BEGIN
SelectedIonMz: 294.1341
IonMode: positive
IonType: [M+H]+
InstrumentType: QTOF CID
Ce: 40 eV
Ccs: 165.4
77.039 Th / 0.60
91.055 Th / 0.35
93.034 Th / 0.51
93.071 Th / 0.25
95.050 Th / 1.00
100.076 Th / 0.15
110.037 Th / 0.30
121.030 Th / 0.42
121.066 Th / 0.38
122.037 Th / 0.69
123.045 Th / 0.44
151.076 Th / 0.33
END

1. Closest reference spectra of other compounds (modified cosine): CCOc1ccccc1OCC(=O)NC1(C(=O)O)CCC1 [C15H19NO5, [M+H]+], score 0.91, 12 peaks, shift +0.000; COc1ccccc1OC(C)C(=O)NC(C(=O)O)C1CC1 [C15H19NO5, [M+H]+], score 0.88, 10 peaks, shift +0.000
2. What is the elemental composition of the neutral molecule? C15H19NO5
3. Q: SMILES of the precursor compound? C(C)Oc1ccccc1OCC(=O)N(CC(=O)O)C1CC1
